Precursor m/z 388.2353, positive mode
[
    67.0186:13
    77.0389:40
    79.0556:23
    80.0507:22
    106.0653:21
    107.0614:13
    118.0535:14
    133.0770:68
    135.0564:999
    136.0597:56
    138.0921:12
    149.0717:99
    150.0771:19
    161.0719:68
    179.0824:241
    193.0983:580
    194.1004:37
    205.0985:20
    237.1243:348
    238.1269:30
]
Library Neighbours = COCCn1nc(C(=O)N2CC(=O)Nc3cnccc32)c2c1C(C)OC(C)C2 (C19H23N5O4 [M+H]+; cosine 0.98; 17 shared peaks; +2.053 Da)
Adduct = [M+H]+
Neutral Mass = 387.2270
Candidate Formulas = C20H29N5O3 (+2.5 ppm), C12H33N7O5S (+4.2 ppm), C15H35F2N5S2 (-5.6 ppm), C19H33NO7 (+6.0 ppm), C18H28F3N5O (+8.9 ppm); 45 CHNOPSFCl formulas within 10 ppm
Formula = C20H29N5O3
Smiles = COCCn1nc(C(=O)N2CCC(c3cn[nH]c3)CC2)c2c1C(C)OC(C)C2
Instrument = Bruker timsTOF Pro 2
Collision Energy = 60 eV
Ccs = 200.8
